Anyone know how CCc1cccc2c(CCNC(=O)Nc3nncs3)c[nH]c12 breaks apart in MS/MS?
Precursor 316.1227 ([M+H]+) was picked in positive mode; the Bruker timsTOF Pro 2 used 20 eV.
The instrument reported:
>30%:
172.113 [C12H14N+]
5-30%:
102.012 [C2H4N3S+], 127.992 [C3H2N3OS+], 189.139 [C12H17N2+]
